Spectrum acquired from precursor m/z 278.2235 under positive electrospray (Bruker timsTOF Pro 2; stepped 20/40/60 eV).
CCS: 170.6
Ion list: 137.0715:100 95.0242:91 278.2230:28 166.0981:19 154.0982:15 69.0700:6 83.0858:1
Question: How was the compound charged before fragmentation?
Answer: [M+H]+
Question: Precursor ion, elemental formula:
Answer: C16H28N3O+
Question: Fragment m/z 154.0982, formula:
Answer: C7H12N3O+
Question: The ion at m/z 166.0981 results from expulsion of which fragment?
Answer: C8H16
Question: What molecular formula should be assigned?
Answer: C16H27N3O
Question: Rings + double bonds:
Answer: 5
Question: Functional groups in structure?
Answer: amide, pyrazole
Question: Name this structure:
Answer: 3-[2,3-bis(propan-2-yl)azetidine-1-carbonyl]-1-(propan-2-yl)-1H-pyrazole
Question: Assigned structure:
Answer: C(C)(C)n1ccc(C(=O)N2CC(C(C)C)C2C(C)C)n1
